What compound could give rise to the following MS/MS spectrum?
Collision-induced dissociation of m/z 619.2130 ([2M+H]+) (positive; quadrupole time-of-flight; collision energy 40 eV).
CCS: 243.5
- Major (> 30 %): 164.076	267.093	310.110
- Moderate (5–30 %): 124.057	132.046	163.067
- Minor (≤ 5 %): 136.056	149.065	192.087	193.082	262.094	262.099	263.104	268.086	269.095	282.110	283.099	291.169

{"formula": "C16H12FN5O", "smiles": "c1ccc(OCc2nnnn2-c2cc(C)ccc2F)c(C#N)c1"}
